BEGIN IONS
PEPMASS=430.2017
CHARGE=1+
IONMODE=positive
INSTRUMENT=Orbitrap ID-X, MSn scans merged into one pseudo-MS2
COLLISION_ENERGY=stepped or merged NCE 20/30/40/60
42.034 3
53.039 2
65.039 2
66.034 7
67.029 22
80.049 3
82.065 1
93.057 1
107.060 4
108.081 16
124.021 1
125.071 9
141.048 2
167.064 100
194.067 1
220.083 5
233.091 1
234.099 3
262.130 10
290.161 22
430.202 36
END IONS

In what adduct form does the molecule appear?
[M+H]+
What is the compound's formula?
C20H27N7O2S
What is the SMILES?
Cc1cc(C)nc(SCCn2c(N3CCC(C)CC3)nc3c2c(=O)[nH]c(=O)n3C)n1
Which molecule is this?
7-[2-(4,6-dimethylpyrimidin-2-yl)sulfanylethyl]-3-methyl-8-(4-methylpiperidin-1-yl)purine-2,6-dione
